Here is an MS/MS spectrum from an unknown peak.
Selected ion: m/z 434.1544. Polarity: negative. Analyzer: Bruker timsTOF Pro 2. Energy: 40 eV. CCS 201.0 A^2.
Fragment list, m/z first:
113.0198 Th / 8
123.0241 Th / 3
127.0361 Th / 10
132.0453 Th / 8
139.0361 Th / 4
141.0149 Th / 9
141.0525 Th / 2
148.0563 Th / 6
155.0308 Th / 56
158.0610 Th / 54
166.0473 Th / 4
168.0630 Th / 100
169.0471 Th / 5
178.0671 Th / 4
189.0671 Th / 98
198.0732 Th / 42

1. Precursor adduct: [M+HCOO]-
2. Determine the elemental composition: C20H21F2N3O3
3. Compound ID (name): 2-(3,4-difluorophenyl)-N-{[4-(methylcarbamoyl)phenyl]methyl}morpholine-4-carboxamide
4. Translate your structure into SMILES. CNC(=O)c1ccc(CNC(=O)N2CCOC(c3ccc(F)c(F)c3)C2)cc1
